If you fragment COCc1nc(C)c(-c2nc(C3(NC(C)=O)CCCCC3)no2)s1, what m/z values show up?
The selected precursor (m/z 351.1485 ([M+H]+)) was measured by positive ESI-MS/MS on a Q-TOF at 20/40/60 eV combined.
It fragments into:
**> 30 %** 98.0605 [C5H8NO+], 98.0971 [C6H12N+], 170.0278, 292.1127 [C14H18N3O2S+]
**5–30 %** 81.0706 [C6H9+], 140.1075 [C8H14NO+], 142.0328 [C6H8NOS+], 232.0909 [C12H14N3S+], 260.0862 [C13H14N3OS+], 351.1490 [C16H23N4O3S+]
**≤ 5 %** 79.0548 [C6H7+], 139.0092, 309.1392 [C14H21N4O2S+]
CCS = 182.6
